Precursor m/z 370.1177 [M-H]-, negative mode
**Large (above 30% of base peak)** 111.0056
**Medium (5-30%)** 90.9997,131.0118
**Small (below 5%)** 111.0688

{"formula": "C20H16F3N3O", "smiles": "Cc1c(C2CC2)nn(-c2ccccc2)c1NC(=O)c1c(F)cc(F)cc1F", "name": "N-(3-cyclopropyl-4-methyl-1-phenyl-1H-pyrazol-5-yl)-2,4,6-trifluorobenzamide", "instrument": "Bruker timsTOF Pro 2", "collision_energy": "60 eV", "ccs": "187.0"}
